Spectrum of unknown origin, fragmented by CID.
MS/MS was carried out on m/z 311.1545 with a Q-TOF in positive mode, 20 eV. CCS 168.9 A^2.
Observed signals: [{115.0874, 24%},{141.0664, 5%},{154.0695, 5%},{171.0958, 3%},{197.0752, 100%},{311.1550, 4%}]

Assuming [M+H]+, what neutral mass results? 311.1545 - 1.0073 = 310.1472 Da.
Against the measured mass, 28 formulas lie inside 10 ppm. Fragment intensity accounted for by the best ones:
C11H23FN4O3S -0.9 ppm, 27%
C12H27N2O3PS -2.5 ppm, 27%
C14H22N4O2S +2.8 ppm, 100%
C13H24ClFN2O3 +4.1 ppm, 91%
Second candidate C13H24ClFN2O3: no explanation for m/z 154.0695. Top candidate C14H22N4O2S: C8H12NS+.
Selected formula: C14H22N4O2S (error +2.8 ppm, RDBE 6).
Explaining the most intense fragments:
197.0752 C9H13N2OS+, loss of C5H10N2O
154.0695 C8H12NS+, loss of C6H11N3O2
141.0664 C6H9N2O2+, loss of C8H14N2S
115.0874 C5H11N2O+, loss of C9H12N2OS
Observed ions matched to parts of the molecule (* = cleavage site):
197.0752 *C(=O)NCCc1nc(CC)c(C)s1
154.0695 *CCc1nc(CC)c(C)s1
141.0664 *C(=O)N1CC(NC(C)=O)C1
115.0874 *N1CC(NC(C)=O)C1
Pretty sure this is CCc1nc(CCNC(=O)N2CC(NC(C)=O)C2)sc1C - formula checks out as C14H22N4O2S.
